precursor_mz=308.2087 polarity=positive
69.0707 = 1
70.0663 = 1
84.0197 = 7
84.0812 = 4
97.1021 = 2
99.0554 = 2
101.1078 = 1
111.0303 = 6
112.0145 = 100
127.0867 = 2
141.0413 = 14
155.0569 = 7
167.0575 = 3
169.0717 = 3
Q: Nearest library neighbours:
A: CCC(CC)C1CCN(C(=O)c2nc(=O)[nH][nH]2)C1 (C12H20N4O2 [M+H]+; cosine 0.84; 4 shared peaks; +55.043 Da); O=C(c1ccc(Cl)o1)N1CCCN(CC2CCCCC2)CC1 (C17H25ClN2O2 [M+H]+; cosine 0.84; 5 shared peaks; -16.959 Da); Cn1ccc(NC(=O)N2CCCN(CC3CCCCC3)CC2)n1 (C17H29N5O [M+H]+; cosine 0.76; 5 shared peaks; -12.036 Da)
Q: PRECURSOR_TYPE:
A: [M+H]+
Q: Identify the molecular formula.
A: C15H25N5O2
Q: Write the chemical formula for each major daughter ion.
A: 141.0413 C4H5N4O2+; 112.0145 C3H2N3O2+; 84.0197 C2H2N3O+
Q: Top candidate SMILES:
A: O=C(c1nc(=O)[nH][nH]1)N1CCCN(CC2CCCCC2)CC1
Q: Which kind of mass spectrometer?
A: Bruker timsTOF Pro 2
Q: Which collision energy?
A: 60 eV
Q: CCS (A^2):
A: 176.0
